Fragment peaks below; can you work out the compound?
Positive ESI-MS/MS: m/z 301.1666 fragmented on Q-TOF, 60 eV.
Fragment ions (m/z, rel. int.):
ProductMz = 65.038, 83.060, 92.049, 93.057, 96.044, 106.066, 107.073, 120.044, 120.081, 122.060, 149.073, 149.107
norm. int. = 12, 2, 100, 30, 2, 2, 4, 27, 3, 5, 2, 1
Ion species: [M+H]+
Q: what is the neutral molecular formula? C16H20N4O2
Key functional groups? amide, tertiary amine, pyridine, piperazine
Please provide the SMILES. Cc1ccc(C(=O)N2CCN(Cc3cc(C)no3)CC2)cn1
